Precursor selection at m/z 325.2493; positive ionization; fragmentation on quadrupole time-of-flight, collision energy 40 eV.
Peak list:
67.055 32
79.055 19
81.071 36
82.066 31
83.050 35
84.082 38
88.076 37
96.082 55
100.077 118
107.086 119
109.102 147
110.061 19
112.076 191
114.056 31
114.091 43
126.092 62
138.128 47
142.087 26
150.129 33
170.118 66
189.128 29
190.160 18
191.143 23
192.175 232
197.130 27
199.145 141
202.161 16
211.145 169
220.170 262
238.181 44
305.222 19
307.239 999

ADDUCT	[M+H]+
FORMULA	C18H32N2O3
SMILES	CC1CCC(O)(CN2CC(C)C(C(=O)N3CCOCC3)C2)CC1
NAME	4-methyl-1-{[(3S,4S)-3-methyl-4-(morpholine-4-carbonyl)pyrrolidin-1-yl]methyl}cyclohexan-1-ol
